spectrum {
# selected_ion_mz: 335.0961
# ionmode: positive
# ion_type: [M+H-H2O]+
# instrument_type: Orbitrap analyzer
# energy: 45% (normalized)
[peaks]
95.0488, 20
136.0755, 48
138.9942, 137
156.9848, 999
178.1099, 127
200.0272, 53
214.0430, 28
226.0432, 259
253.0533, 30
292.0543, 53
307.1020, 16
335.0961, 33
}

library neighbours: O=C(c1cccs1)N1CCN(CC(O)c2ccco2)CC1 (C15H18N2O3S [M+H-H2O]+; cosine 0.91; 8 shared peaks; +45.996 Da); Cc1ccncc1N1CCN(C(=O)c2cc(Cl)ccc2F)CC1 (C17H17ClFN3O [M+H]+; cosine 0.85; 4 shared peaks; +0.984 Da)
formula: C17H18ClFN2O3
rdbe: 9
smiles: O=C(c1c(F)cccc1Cl)N1CCN(CC(O)c2ccco2)CC1
